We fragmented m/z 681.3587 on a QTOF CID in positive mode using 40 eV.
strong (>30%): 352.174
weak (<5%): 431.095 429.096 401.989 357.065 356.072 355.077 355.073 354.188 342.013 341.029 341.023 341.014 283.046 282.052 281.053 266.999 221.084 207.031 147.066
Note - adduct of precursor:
[2M+Na]+
Composition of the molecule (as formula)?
C17H23N5O2
Which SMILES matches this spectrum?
COC1CC(C(=O)N2CCCC2)N(c2ccnc3c2cnn3C)C1
Any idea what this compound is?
(2S,4S)-4-methoxy-1-{1-methyl-1H-pyrazolo[3,4-b]pyridin-4-yl}-2-(pyrrolidine-1-carbonyl)pyrrolidine
